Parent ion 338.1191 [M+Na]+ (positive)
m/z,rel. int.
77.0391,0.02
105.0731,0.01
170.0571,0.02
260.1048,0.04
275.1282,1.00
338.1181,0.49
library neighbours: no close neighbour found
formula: C18H21NO2S
fragments: 275.1282 C17H18NNaO+, 260.1048 C16H15NNaO+
smiles: Cc1ccc(CC(=O)Nc2cccc(CS(C)=O)c2C)cc1
name: N-[3-(methanesulfinylmethyl)-2-methylphenyl]-2-(4-methylphenyl)acetamide
instrument: Bruker timsTOF Pro 2
collision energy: stepped 20/40/60 eV
ccs: 181.2
